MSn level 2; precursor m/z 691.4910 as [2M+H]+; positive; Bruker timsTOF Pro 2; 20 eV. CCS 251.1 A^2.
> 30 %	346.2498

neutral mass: 345.2416
formula: C20H31N3O2
